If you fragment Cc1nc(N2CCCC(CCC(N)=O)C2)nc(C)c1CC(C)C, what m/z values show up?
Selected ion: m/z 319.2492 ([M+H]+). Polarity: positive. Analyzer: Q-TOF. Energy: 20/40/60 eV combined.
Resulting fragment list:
[319.250 ... 100, 302.223 ... 14, 258.197 ... 46, 218.166 ... 2, 215.142 ... 14, 214.135 ... 2, 204.150 ... 3, 202.134 ... 4, 192.150 ... 10, 188.119 ... 2, 180.150 ... 5, 176.119 ... 3, 162.104 ... 3, 150.103 ... 3, 149.096 ... 8, 137.095 ... 6, 136.088 ... 5, 122.084 ... 3, 95.086 ... 3]
CCS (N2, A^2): 180.0
